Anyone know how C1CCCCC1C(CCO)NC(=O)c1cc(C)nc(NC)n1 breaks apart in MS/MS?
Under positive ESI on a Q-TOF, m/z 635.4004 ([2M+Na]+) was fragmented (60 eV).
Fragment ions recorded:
67.055 → 55 C5H7+
81.069 → 138 C6H9+
95.086 → 84 C7H11+
122.072 → 204 C6H8N3+
167.095 → 295
289.204 → 101 C16H25N4O+
329.195 → 999 C16H26N4NaO2+
